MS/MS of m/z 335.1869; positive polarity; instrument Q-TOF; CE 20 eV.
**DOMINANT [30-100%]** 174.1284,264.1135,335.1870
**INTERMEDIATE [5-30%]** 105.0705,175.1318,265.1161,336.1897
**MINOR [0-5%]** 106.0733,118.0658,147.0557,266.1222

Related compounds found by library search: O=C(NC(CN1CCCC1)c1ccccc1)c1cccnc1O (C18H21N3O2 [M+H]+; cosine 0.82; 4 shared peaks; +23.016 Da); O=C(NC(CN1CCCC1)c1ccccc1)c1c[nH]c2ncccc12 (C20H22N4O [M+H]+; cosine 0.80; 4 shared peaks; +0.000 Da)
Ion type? [M+H]+
Candidate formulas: C20H22N4O (+0.8 ppm), C17H23FN4O2 (-2.6 ppm), C13H27N4O4P (+7.9 ppm), C12H23FN6O4 (+9.4 ppm), C11H25F3N4O4 (-9.5 ppm); 33 CHNOPSFCl formulas within 10 ppm
Based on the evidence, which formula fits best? C20H22N4O
Give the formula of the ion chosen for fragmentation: C20H23N4O+
Anyone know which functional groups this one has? tertiary amine, benzene ring, pyridine, pyrrolidine, pyrimidine
Q: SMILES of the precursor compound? O=c1cc(NCc2ccccc2CN2CCCC2)nc2ccccn12
